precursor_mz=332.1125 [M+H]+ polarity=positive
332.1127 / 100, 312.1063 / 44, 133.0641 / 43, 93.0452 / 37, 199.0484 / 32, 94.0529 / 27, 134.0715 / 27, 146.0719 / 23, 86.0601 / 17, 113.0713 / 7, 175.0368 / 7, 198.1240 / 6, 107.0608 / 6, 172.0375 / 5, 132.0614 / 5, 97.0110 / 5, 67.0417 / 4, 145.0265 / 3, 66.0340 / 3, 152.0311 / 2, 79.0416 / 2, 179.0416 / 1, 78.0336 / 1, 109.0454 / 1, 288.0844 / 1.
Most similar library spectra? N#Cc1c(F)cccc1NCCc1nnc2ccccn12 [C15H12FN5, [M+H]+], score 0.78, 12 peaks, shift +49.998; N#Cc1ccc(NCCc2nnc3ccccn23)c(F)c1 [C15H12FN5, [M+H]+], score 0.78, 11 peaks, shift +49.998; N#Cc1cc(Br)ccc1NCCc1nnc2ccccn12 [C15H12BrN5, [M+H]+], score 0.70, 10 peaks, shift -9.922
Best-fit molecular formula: C16H12F3N5
Tentative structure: N#Cc1cc(C(F)(F)F)ccc1NCCc1nnc2ccccn12
Instrument: Bruker timsTOF Pro 2
Energy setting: 20/40/60 eV combined
Collision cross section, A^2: 170.9
